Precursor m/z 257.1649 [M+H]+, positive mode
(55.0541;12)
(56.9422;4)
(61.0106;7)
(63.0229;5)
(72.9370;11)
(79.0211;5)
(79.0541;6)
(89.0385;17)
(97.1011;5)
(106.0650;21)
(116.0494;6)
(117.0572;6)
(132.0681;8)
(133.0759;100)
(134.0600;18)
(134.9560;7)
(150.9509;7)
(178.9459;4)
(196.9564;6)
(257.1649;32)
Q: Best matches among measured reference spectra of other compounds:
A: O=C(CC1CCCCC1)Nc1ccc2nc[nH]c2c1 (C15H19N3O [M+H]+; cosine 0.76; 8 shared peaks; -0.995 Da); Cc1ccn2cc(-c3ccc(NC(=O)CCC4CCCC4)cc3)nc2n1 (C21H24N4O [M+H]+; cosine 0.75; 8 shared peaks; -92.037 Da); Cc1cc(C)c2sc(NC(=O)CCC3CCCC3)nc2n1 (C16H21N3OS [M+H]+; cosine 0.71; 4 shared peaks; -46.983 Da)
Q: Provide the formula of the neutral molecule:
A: C16H20N2O
Q: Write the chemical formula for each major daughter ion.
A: 133.0759 C8H9N2+; 132.0681 C8H8N2+; 106.0650 C7H8N+; 79.0541 C6H7+; 55.0541 C4H7+
Q: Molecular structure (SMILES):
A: O=C(CC1CCCCC1)Nc1cccc2[nH]ccc12
Q: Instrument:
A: Orbitrap ID-X, MSn scans merged into one pseudo-MS2
Q: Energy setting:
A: stepped or merged NCE 20/30/40/60
